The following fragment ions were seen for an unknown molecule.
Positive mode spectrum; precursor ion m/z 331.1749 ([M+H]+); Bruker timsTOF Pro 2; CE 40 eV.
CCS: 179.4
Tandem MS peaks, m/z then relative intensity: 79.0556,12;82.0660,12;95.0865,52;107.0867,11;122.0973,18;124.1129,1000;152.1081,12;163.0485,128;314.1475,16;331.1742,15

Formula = C15H21F3N4O
Smiles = Cn1nc(CNC(=O)C23CCCCC2NCC3)cc1C(F)(F)F
Name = rac-(3aR,7aS)-N-{[1-methyl-5-(trifluoromethyl)-1H-pyrazol-3-yl]methyl}-octahydro-1H-indole-3a-carboxamide
